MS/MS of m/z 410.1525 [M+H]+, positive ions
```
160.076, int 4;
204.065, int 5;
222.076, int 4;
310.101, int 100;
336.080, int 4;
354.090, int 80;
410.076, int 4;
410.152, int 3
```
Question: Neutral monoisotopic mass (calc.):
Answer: 409.1460
Question: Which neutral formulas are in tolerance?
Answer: C12H27ClF2N5O4P (-1.2 ppm), C22H23N3O3S (-1.9 ppm), C12H24ClF4N7S (+3.3 ppm), C22H21ClFN5 (-4.2 ppm); 74 CHNOPSFCl formulas within 5 ppm
Question: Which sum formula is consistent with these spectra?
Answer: C22H23N3O3S
Question: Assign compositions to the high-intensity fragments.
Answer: 354.090 C18H16N3O3S+; 310.101 C17H16N3OS+; 204.065 C11H10NO3+
Question: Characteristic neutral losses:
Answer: C4H8 (butene) to 354.090, C5H8O2 (a Boc group, as isobutene + CO2) to 310.101
Question: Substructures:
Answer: amide; carbamate; benzene ring; thiazole
Question: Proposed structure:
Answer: CC(C)(C)OC(=O)N1CCc2cccc(C(=O)Nc3nc4ccccc4s3)c2C1
Question: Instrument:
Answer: Orbitrap ID-X
Question: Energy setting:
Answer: 20% (normalized)
